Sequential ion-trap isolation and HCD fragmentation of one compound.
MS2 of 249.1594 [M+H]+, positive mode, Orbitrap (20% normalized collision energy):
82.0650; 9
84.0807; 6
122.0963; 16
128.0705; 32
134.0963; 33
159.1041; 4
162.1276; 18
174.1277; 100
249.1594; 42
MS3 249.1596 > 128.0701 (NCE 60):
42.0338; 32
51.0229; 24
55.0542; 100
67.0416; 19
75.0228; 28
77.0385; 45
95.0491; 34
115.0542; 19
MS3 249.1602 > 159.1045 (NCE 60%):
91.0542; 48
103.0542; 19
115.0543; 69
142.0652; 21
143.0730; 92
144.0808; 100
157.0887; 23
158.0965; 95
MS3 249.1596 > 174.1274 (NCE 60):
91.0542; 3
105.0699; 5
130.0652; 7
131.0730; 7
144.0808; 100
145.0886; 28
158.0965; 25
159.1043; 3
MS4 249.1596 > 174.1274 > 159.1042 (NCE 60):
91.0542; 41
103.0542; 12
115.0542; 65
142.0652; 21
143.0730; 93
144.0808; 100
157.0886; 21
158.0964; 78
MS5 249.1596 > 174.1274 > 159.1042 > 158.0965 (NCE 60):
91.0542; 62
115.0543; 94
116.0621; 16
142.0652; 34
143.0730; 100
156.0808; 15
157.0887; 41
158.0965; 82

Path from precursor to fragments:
C14H21N2O2+ -(C8H11N)-> C6H10NO2+
C14H21N2O2+ -(C3H8NO2)-> C11H13N+
C14H21N2O2+ -(C2H5NO2)-> C12H16N+ -(CH3)-> C11H13N+ -(H)-> C11H12N+
1. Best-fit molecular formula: C14H20N2O2
2. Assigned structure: CCC1CN(C)c2ccccc2CN1CC(=O)O
